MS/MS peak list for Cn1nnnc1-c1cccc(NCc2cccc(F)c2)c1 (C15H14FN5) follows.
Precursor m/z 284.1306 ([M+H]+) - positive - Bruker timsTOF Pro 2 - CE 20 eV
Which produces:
109.0454 9 C7H6F+
227.0986 27
241.1139 100
256.1248 2
284.1309 27 C15H15FN5+
Ion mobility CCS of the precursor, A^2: 163.6
